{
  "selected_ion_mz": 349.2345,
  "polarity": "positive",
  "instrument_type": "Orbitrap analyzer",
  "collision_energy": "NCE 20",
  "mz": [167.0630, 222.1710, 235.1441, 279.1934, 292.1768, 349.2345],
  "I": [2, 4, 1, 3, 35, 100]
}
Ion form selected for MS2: [M+H]+
Based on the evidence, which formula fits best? C17H28N6O2
Molecular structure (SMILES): C(=O)(CCC)NCC(=O)Nc1c(C)nc(N2CCN(C)CC2)nc1C
